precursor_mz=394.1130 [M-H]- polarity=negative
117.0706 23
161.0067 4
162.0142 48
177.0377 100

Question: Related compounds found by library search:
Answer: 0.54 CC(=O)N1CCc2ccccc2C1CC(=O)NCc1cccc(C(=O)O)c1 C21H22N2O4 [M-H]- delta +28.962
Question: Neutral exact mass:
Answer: 395.1191
Question: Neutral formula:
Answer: C22H21NO4S
Question: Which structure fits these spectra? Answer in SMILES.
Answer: COc1ccc2sc(C(=O)N3CC(C(=O)O)C(c4ccccc4)C3)c(C)c2c1
Question: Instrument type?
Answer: Bruker timsTOF Pro 2
Question: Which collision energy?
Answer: 40 eV
Question: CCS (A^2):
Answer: 203.2
